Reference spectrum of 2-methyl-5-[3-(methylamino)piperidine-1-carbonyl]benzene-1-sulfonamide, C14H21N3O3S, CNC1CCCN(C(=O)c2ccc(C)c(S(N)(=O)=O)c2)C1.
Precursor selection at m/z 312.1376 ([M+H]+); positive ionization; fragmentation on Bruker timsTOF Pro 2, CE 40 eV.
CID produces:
281.096 8
200.107 4
200.019 6
198.023 100
180.996 36
153.001 16
151.994 12
134.991 8
125.006 3
117.034 8
105.034 3
89.039 3
Ion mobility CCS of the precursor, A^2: 178.0
